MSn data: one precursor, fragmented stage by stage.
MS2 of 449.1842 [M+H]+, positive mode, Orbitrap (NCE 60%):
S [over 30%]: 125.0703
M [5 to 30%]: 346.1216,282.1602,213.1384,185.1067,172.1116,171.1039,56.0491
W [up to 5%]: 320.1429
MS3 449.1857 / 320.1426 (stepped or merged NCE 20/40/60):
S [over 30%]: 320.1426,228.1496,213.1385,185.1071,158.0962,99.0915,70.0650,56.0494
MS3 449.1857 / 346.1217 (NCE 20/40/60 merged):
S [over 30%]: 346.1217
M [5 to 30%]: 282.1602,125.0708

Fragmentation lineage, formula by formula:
C21H29N4O5S+, minus C5H7NO3 gives C16H22N3O2S+
C21H29N4O5S+, minus C4H9NO2 gives C17H20N3O3S+
FORMULA: C21H28N4O5S
SMILES: COC(=O)C(C)NC(=O)N1CCCN(C2=NS(=O)(=O)C(c3ccc(C)cc3)=C2C)CC1
NAME: METHYL N-({4-[4-METHYL-5-(4-METHYLPHENYL)-1,1-DIOXIDO-3-ISOTHIAZOLYL]-1,4-DIAZEPAN-1-YL}CARBONYL)ALANINATE
